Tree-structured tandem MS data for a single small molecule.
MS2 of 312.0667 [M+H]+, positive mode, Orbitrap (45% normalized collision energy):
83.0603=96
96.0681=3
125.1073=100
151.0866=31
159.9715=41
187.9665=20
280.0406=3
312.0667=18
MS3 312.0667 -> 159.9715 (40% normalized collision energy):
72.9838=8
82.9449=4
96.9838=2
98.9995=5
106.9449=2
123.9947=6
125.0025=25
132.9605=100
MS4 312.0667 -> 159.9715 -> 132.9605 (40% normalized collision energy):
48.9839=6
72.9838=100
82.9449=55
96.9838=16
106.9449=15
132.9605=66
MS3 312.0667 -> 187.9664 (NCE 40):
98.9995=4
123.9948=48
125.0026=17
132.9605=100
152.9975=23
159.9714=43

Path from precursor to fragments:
C14H16Cl2N3O+ -(C8H12N2O)-> C6H4Cl2N+ -(CHN)-> C5H3Cl2+
C14H16Cl2N3O+ -(C7H12N2)-> C7H4Cl2NO+
{"formula": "C14H15Cl2N3O", "smiles": "CCCc1cc(C(=O)Nc2cccc(Cl)c2Cl)n(C)n1"}
